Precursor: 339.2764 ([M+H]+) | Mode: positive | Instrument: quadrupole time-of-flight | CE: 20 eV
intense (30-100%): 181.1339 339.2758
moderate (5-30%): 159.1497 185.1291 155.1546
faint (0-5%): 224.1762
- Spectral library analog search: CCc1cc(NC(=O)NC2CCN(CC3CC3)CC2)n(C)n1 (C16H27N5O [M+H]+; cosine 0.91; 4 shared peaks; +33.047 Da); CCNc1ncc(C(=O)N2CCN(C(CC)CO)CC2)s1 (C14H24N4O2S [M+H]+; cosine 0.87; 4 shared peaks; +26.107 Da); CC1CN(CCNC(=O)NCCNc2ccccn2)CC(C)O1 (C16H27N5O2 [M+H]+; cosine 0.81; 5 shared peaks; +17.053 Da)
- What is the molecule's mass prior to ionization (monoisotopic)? 338.2682
- Write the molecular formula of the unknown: C18H34N4O2
- Parent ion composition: C18H35N4O2+
- Major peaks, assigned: 185.1291 C9H17N2O2+, 181.1339 C10H17N2O+, 159.1497 C8H19N2O+, 155.1546 C9H19N2+
- Which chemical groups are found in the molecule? tertiary amine; urea; morpholine; pyrrolidine
- Structure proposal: CC1CN(CCNC(=O)NC2CCN(C3CCCC3)C2)CC(C)O1
